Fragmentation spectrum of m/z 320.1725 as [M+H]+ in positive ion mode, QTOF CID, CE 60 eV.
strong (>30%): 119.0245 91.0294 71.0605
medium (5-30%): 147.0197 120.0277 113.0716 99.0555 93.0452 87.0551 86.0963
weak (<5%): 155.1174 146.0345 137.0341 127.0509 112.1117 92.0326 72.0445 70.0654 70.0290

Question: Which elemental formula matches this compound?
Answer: C15H21N5O3
Question: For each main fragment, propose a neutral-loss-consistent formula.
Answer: 119.0245 C6H3N2O+, 91.0294 C5H3N2+, 71.0605 C3H7N2+
Question: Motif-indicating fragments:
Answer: 86.0963 = leucine/isoleucine immonium
Question: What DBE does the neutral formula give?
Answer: 8
Question: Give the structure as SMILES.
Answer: CC(C)CC1C(=O)NCCN1C(=O)Nc1cccc(C(N)=O)n1
Question: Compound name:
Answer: N-(6-carbamoylpyridin-2-yl)-2-(2-methylpropyl)-3-oxopiperazine-1-carboxamide
